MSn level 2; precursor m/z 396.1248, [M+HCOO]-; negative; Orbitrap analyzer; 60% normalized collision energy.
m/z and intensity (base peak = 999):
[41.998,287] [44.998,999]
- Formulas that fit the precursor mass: C16H19ClFN5O (+1.1 ppm), C11H24F3N3O2S2 (+1.1 ppm), C10H20F3N3O7 (+3.6 ppm); 38 CHNOPSFCl formulas within 5 ppm
- Formula: C16H19ClFN5O
- Determine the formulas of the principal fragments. 41.998 CNO-
- Proposed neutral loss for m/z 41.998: C16H20ClFN4O2
- Proposed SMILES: N(Cc1cc(C)[nH]n1)C(=O)N1CCN(c2ccc(F)cc2Cl)CC1
